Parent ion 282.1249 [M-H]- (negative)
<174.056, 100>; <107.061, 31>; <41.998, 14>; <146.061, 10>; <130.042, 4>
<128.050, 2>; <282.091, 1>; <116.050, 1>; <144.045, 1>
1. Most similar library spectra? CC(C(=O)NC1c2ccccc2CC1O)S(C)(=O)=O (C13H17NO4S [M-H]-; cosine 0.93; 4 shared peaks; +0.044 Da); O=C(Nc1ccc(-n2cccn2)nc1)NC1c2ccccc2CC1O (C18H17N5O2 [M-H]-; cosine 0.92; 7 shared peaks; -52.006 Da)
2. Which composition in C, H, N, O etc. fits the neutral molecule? C16H17N3O2
3. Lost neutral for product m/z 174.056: C6H8N2
4. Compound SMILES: c1ccc2c(c1)CC(O)C2NC(=O)Nc1ccncc1C
5. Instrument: Orbitrap ID-X
6. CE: NCE 15/20/60 merged
